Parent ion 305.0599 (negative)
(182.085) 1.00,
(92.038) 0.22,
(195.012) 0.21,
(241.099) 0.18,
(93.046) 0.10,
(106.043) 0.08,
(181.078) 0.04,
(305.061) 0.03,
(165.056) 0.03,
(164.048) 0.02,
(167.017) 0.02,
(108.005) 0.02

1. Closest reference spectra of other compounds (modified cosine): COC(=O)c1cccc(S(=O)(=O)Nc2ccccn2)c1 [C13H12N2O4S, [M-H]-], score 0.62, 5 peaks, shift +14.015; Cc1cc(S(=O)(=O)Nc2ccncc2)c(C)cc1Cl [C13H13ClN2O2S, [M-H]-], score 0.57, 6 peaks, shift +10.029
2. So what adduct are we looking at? [M-H]-
3. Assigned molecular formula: C14H14N2O4S
4. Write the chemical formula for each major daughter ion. 195.012 C9H7O3S-; 106.043 C7H6O-; 93.046 C5H5N2-; 92.038 C5H4N2-
5. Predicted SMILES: c1(S(=O)(=O)Nc2ccncc2)ccc(C(=O)OC)cc1C
6. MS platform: Bruker timsTOF Pro 2
7. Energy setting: 40 eV
8. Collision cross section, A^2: 169.7
